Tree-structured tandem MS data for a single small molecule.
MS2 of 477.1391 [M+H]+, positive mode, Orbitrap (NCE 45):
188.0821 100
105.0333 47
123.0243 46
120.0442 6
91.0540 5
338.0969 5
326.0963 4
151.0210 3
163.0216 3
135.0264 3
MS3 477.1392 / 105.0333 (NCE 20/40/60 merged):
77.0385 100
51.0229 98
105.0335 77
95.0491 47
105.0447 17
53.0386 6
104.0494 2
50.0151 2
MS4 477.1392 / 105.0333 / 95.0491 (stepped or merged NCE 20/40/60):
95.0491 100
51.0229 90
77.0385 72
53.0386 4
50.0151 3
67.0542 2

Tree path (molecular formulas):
C25H22FN4O3S+, minus C18H17FN4O2S gives C7H5O+
FORMULA: C25H21FN4O3S
SMILES: COc1ccccc1-n1c(CNC(=O)c2ccccc2F)nnc1SCC(=O)c1ccccc1
